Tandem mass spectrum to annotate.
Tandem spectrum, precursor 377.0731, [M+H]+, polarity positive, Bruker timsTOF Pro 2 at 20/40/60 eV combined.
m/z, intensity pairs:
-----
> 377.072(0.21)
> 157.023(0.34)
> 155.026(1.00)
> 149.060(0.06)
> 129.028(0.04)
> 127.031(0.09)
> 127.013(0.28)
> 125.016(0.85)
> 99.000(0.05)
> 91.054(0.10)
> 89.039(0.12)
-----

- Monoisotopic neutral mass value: 376.0648
- Main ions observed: 155.026 C8H8ClO+, 125.016 C7H6Cl+, 89.039 C7H5+
- Key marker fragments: 125.016 = chlorobenzyl, 91.054 = benzyl/tropylium
- What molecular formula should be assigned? C18H17ClN2O3S
- How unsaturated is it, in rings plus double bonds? 11
- Moieties: methoxy; thioether; benzene ring; aryl chloride
- Structural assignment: CCOc1ccccc1-c1nnc(SCc2c(Cl)cccc2OC)o1
